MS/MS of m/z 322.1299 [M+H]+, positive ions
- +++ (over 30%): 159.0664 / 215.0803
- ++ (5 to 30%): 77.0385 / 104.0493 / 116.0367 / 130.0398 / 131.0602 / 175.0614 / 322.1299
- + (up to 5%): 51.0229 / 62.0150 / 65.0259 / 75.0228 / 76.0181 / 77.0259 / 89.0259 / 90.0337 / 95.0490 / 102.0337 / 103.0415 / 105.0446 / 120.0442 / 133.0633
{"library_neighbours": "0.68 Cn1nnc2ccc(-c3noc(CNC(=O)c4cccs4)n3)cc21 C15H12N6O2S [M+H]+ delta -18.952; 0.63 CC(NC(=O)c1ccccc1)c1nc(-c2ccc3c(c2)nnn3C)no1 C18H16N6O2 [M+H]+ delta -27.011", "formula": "C17H15N5O2", "precursor_ion": "C17H16N5O2+", "groups": "benzene ring", "smiles": "Cc1ccccc1OCc1nc(-c2ccc3nnn(C)c3c2)no1", "instrument": "Orbitrap ID-X, MSn scans merged into one pseudo-MS2", "collision_energy": "merged NCE 20/30/40/60"}
